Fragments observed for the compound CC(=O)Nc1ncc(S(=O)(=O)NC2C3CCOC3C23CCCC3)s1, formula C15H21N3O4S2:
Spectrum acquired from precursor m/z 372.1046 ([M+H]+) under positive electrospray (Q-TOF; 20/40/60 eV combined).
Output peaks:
strong (>30%): 179.991 330.095 [C13H20N3O3S2+] 372.105 [C15H22N3O4S2+]
medium (5-30%): 100.010 [C3H4N2S+] 151.113 [C10H15O+] 222.002
weak (<5%): 83.050 [C5H7O+] 91.055 [C7H7+] 101.018 [C3H5N2S+] 105.071 [C8H9+] 107.086 [C8H11+] 133.102 [C10H13+] 167.131 [C10H17NO+]
